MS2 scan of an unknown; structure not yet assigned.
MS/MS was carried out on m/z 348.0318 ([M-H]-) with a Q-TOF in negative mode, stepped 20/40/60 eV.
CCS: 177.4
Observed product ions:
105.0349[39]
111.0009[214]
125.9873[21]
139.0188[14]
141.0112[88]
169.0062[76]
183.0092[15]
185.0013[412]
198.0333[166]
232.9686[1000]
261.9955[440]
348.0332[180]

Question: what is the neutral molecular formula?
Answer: C13H16ClNO6S
Question: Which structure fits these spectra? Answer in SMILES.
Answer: CCC(C(=O)O)N(C)S(=O)(=O)c1ccc(C(=O)OC)c(Cl)c1
